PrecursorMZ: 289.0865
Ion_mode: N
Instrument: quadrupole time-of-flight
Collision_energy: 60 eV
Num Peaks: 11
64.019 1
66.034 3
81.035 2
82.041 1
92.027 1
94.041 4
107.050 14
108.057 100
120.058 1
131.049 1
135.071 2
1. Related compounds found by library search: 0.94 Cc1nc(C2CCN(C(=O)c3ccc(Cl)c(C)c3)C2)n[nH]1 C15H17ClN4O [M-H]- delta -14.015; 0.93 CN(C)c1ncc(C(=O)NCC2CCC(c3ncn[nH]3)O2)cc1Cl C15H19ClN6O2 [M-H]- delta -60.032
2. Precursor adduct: [M-H]-
3. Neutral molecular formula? C14H15ClN4O
4. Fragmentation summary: 108.057 C5H6N3-; 94.041 C4H4N3-; 66.034 C4H4N-
5. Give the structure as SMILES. Cc1cc(Cl)cc(C(=O)N2CCC(c3nnc[nH]3)C2)c1
